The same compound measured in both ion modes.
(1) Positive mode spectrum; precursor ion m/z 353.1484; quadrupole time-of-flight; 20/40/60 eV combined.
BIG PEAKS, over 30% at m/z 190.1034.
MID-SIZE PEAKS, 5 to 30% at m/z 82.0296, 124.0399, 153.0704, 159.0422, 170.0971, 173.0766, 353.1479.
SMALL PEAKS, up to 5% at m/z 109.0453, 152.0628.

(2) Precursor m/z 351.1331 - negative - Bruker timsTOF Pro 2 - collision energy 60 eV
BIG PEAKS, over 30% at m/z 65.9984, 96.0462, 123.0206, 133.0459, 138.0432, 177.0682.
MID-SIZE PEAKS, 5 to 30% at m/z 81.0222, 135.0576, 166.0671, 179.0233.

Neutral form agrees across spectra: 352.1411 from 353.1484 as [M+H]+; 352.1404 from 351.1331 as [M-H]-.
1. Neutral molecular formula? C18H19F3N2O2
2. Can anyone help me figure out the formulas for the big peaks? from the [M+H]+ precursor, 173.0766 C12H10F+; 159.0422 C8H6F3+; 124.0399 C6H6NO2+; 109.0453 C7H6F+
3. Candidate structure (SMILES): FC(F)(F)c1ccccc1C1CCCC1NC(=O)c1c(C)noc1C
